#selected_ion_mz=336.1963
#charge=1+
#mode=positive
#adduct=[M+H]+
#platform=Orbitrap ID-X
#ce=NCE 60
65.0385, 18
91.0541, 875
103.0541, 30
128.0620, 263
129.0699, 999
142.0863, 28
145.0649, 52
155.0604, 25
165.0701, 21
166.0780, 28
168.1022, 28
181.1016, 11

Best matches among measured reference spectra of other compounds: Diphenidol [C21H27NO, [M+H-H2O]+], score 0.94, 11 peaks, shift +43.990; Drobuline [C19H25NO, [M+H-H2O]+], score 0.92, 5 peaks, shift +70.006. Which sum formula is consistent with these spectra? C22H25NO2. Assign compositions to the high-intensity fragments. 129.0699 C10H9+, 128.0620 C10H8+, 91.0541 C7H7+. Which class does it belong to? Diphenylmethanes. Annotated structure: O=C(O)C1CCCN(CCC=C(c2ccccc2)c2ccccc2)C1.
